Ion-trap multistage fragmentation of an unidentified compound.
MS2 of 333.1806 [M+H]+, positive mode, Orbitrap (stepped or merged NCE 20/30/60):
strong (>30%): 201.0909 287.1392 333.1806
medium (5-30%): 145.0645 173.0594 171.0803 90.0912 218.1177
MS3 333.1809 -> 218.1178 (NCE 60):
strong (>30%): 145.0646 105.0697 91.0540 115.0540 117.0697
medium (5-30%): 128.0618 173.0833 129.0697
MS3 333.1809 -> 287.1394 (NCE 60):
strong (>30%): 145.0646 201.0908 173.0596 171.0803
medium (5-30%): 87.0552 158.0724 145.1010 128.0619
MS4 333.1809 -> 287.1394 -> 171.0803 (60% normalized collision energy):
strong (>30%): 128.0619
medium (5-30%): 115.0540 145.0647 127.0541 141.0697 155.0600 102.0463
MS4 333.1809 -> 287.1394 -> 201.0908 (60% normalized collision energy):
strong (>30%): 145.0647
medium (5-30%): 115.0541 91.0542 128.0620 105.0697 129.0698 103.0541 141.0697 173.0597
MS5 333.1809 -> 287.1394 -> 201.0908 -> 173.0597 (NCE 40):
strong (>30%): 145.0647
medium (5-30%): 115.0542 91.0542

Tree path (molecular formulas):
C18H25N2O4+ -(C5H9NO2)-> C13H16NO2+
C18H25N2O4+ -(C2H6O)-> C16H19N2O3+ -(C4H8N2O2)-> C12H11O+
C18H25N2O4+ -(C2H6O)-> C16H19N2O3+ -(C3H6N2O)-> C13H13O2+ -(C2H4)-> C11H9O2+
- what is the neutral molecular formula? C18H24N2O4
- Structure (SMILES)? CCOCCN1C(=O)NC2c3cc(C)ccc3OC13CCCOC23
